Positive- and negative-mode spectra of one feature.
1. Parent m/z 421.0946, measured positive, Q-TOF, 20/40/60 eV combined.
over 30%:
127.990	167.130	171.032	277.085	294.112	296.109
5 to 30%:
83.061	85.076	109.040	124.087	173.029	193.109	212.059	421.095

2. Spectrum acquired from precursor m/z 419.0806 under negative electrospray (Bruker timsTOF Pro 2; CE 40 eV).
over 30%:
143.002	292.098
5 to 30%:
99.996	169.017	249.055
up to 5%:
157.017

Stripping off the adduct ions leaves 420.0873 from 421.0946 as [M+H]+, 420.0879 from 419.0806 as [M-H]-.
formula	C18H18Cl2N6O2
fragments	from the [M-H]- precursor, 292.098 C13H15ClN5O-, 249.055 C11H10ClN4O-, 169.017 C7H6ClN2O-, 143.002 C5H4ClN2O-, 99.996 C4H3ClN-
smiles	Cn1cc(C2CN(C(=O)c3cc(Cl)c[nH]3)CCN2C(=O)c2cc(Cl)c[nH]2)cn1
name	1,4-bis(4-chloro-1H-pyrrole-2-carbonyl)-2-(1-methyl-1H-pyrazol-4-yl)piperazine
